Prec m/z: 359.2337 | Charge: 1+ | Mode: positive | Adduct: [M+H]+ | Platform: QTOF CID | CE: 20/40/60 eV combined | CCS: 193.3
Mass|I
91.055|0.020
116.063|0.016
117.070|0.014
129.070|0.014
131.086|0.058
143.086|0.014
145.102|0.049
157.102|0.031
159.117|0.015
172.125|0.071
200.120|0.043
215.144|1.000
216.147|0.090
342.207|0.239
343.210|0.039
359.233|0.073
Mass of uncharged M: 358.2256. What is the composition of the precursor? C21H31N2O3+. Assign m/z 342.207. C21H28NO3+. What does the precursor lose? H3N (ammonia) to 342.207. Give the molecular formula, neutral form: C21H30N2O3. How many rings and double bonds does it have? 8. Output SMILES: CC1(C)CCC(C)(C)c2cc(C(=O)N3CCOCC3CC(N)=O)ccc21.
